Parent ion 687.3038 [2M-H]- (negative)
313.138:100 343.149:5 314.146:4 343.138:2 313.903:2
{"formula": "C19H24N2O2S", "fragments": "343.149 C19H23N2O2S-, 313.138 C18H21N2OS-", "groups": "amide, alcohol, benzene ring, pyrrolidine, thiazole", "name": "{4-[2-ethyl-2-(2-phenylethyl)pyrrolidine-1-carbonyl]-1,3-thiazol-2-yl}methanol", "smiles": "CCC1(CCc2ccccc2)CCCN1C(=O)c1csc(CO)n1", "instrument": "Bruker timsTOF Pro 2", "collision_energy": "40 eV", "ccs": "265.9"}
